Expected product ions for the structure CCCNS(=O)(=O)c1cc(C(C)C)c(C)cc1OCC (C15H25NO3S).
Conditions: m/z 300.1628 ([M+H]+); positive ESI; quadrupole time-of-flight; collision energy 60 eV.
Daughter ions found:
MAJOR [over 30%]: 91.055	105.070	133.066
MODERATE [5 to 30%]: 77.039	79.054	103.054	115.055	117.070	119.086	120.093	121.065	134.073	135.027	165.037	182.040
MINOR [up to 5%]: 136.034
